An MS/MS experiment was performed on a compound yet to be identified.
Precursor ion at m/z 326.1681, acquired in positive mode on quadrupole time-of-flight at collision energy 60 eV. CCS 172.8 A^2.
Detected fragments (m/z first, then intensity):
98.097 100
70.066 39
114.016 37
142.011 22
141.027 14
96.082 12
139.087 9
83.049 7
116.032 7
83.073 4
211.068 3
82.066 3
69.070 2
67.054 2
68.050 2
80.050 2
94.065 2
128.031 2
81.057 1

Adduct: [M+H]+
Formula: C16H21F2N3O2
Smiles: O=C(NC1CCN(CC2CCOC2)CC1)c1ncc(F)cc1F
